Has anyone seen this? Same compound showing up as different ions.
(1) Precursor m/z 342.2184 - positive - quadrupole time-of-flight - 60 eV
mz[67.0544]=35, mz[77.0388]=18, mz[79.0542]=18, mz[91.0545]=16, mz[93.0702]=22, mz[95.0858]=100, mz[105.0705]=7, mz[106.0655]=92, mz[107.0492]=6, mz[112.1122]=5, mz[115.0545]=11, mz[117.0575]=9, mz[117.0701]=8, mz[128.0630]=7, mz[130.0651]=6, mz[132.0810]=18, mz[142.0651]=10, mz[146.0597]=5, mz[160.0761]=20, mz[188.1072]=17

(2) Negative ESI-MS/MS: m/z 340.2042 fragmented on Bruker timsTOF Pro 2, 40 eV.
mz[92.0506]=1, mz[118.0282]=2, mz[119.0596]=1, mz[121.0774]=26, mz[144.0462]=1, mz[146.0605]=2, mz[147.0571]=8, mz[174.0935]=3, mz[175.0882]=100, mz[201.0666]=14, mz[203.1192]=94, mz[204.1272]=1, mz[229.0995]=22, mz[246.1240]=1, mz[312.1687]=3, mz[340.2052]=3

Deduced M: 341.2111 from 342.2184 as [M+H]+; 341.2115 from 340.2042 as [M-H]-.
Give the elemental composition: C20H27N3O2
Exercise: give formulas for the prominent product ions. from the [M+H]+ precursor, 160.0761 C10H10NO+; 106.0655 C7H8N+; 95.0858 C7H11+; 93.0702 C7H9+; 67.0544 C5H7+
Predicted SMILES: O=C(NCc1cccc(NC(=O)C2CCC2)c1)NCC1CC=CCC1
